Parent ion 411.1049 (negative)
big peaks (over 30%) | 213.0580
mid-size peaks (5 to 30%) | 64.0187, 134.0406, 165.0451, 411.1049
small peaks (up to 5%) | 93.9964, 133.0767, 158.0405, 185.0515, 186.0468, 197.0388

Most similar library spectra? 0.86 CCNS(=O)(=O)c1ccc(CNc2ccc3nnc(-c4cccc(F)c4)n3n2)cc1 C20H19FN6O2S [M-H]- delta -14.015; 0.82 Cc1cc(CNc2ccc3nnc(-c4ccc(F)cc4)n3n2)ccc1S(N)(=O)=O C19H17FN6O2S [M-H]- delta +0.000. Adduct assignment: [M-H]-. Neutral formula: C19H17FN6O2S. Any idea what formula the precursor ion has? C19H16FN6O2S-. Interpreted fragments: 213.0580 C11H6FN4-, 197.0388 C8H9N2O2S-. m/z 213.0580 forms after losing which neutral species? C8H10N2O2S. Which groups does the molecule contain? sulfonamide; benzene ring; aryl fluoride. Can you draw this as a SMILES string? CNS(=O)(=O)c1ccc(CNc2ccc3nnc(-c4ccccc4F)n3n2)cc1. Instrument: Orbitrap ID-X. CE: NCE 20/30/60 merged.
